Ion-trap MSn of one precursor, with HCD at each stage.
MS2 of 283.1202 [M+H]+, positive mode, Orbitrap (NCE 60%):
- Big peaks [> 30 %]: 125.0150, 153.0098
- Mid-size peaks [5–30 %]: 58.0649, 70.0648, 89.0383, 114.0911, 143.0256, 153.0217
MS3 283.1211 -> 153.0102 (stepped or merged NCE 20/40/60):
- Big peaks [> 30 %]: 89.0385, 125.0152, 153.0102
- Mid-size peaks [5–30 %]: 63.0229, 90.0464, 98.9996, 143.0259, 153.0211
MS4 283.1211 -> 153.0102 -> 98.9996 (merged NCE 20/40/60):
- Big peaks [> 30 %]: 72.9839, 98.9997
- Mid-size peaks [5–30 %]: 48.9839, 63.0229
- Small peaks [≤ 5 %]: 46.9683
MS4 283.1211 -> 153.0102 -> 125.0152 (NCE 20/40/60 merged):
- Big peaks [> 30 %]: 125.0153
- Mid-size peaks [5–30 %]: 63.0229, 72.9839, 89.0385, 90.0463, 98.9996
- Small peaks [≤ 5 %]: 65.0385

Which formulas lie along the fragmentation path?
C14H20ClN2O2+ -(C6H14N2O)-> C8H6ClO+ -(C3H2O)-> C5H4Cl+
C14H20ClN2O2+ -(C6H14N2O)-> C8H6ClO+ -(CO)-> C7H6Cl+
FORMULA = C14H19ClN2O2
SMILES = N(CC1CN(C)CCO1)C(=O)c1ccc(C)c(Cl)c1
